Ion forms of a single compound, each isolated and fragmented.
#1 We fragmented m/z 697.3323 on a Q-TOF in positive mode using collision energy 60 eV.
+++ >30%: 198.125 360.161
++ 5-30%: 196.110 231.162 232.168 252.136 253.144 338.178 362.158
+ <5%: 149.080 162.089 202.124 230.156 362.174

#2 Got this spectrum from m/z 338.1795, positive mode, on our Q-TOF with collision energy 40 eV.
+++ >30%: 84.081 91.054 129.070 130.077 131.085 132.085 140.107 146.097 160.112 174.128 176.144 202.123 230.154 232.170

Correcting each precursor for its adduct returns 337.1715 from 697.3323 as [2M+Na]+, 337.1722 from 338.1795 as [M+H]+.
Formula	C18H27NO3S
Fragments	from the [M+H]+ precursor, 232.170 C15H22NO+; 202.123 C13H16NO+; 160.112 C11H14N+; 140.107 C8H14NO+; 129.070 C10H9+
Smiles	CC(C)S(=O)(=O)C(C)C(=O)N1CCCC(c2ccccc2)CC1
